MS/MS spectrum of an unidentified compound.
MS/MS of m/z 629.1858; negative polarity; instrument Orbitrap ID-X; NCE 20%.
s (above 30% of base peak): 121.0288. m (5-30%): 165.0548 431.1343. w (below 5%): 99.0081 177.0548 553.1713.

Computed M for [M+HCOO]-: 629.1858 - 44.9982 = 584.1876
Mass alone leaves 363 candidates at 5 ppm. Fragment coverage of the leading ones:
C27H32N6O5S2 +0.1 ppm, 100%
C23H29FN6O11 -0.4 ppm, 100%
C30H32O12 -3.0 ppm, 100%
Parsimony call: C30H32O12 (-3.0 ppm, RDBE 15) beats C27H32N6O5S2, which covers the fragments equally but needs more heteroatom kinds.
Assign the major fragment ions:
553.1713 C29H29O11-, loss of C2H4O3
431.1343 C22H23O9-, loss of C9H10O5
165.0548 C9H9O3-, loss of C22H24O11
121.0288 C7H5O2-, loss of C24H28O12
Taken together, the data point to Benzoylpaeoniflorin (C30H32O12; CC12CC3(O)OC(O1)C1(COC(=O)c4ccccc4)C3CC21OC1OC(COC(=O)c2ccccc2)C(O)C(O)C1O).
NP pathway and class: Terpenoids / Monoterpenoids / Pinane monoterpenoids
Which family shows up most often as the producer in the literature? Paeoniaceae
